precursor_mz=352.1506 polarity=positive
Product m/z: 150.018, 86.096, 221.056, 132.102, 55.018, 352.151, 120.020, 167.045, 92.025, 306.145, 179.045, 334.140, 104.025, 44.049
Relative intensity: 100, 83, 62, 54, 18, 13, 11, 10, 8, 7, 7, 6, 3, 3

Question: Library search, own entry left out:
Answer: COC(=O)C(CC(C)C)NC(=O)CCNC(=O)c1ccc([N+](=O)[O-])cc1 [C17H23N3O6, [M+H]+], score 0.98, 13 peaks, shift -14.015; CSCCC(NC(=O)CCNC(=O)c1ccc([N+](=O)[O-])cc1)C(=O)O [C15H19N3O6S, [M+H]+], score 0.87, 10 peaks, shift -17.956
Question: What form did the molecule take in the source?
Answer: [M+H]+
Question: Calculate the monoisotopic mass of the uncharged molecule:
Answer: 351.1430
Question: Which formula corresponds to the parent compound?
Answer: C16H21N3O6
Question: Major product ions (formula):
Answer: 221.056 C10H9N2O4+, 150.018 C7H4NO3+, 132.102 C6H14NO2+, 86.096 C5H12N+, 55.018 C3H3O+
Question: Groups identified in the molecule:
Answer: carboxylic acid; amide; nitro; benzene ring
Question: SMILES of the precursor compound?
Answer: CC(C)CC(NC(=O)CCNC(=O)c1ccc([N+](=O)[O-])cc1)C(=O)O
Question: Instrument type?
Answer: Orbitrap ID-X
Question: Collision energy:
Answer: stepped or merged NCE 15/20/60
